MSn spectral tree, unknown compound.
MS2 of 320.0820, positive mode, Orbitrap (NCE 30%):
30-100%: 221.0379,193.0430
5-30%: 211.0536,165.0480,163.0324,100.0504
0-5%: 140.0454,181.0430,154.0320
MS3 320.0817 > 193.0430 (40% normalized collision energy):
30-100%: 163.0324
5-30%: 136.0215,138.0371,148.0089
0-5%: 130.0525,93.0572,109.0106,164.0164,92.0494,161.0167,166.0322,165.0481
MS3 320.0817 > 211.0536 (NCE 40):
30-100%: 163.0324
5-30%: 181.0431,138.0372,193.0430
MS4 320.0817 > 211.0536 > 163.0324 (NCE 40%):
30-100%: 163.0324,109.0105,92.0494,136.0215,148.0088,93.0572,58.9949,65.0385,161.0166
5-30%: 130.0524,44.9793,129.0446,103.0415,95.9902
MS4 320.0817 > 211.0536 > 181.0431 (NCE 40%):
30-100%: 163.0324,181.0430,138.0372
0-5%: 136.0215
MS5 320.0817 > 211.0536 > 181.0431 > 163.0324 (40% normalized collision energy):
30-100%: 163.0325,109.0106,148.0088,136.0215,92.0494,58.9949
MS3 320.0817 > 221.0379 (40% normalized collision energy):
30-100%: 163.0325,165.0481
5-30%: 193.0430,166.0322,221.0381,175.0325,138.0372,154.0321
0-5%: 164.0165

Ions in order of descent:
C13H14N5O3S+ -(C4H5N3O2)-> C9H9N2OS+
C13H14N5O3S+ -(C3H5N3O)-> C10H9N2O2S+
ADDUCT	[M+H]+
FORMULA	C13H13N5O3S
SMILES	Cc1noc(NC(=O)Cn2cnc3sc(C)c(C)c3c2=O)n1
